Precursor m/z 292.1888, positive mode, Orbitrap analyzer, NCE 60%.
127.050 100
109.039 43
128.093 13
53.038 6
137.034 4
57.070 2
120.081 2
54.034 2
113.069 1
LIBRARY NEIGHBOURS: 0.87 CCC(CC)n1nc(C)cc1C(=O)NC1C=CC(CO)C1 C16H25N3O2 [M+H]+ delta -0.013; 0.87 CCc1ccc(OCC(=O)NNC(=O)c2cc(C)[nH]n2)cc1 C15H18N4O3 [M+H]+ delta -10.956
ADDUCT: [M+H]+
CANDIDATE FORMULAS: C10H22FN7O2 (-1.3 ppm), C15H24F3NO (+1.8 ppm), C13H21N7O (+2.6 ppm); 6 CHNOPSFCl formulas within 5 ppm
FORMULA: C13H21N7O
FRAGMENTS: 137.034 C4H3N5O+
NAME: 1-tert-butyl-N-[3-(dimethylamino)-1H-1,2,4-triazol-5-yl]-5-methyl-1H-pyrazole-3-carboxamide
SMILES: Cc1cc(C(=O)Nc2nc(N(C)C)n[nH]2)nn1C(C)(C)C
